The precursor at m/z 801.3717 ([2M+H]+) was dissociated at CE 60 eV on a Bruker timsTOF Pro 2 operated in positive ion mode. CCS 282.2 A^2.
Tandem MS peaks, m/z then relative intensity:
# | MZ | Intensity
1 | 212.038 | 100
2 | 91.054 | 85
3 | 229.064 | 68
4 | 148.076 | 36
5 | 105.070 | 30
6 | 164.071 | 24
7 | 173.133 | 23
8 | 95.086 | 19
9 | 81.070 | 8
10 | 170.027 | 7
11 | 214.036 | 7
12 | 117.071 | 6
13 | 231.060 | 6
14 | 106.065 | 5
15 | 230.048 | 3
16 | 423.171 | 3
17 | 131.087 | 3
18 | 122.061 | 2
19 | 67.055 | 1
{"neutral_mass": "400.1821", "formula": "C22H28N2O3S", "diagnostic_ions": "91.054 = benzyl/tropylium", "smiles": "CC(=O)NCc1ccc(S(=O)(=O)NCC2(c3ccccc3)CCCCC2)cc1"}
